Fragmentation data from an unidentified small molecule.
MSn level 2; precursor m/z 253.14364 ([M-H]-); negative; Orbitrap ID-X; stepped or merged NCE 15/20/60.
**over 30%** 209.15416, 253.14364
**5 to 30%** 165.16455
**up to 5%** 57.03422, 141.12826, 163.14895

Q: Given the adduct [M-H]-, what is the neutral mass? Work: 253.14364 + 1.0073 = 254.1509 Da.
5 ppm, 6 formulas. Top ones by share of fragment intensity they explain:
C9H23ClN4O2 -0.1 ppm, 4%
C8H23N4O3P +0.5 ppm, 4%
C15H23FS +1.8 ppm, 6%
C12H24F2OS -2.7 ppm, 9%
C14H22O4 -3.5 ppm, 100%
Since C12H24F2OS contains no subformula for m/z 209.15416, and C14H22O4 yields C13H21O2-, the latter is preferred.
Fragment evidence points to C14H22O4; deviation -3.5 ppm, 4 rings plus double bonds.
Peak-by-peak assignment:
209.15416 C13H21O2-, loss of carbon dioxide (CO2)
165.16455 C12H21-, loss of C2O4
Explained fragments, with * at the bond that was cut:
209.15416 *C1C(=C)C(=O)OC1CCCCCCCC
State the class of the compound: Gamma butyrolactones
Assigned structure C=C1C(=O)OC(CCCCCCCC)C1C(=O)O; molecular formula C14H22O4.
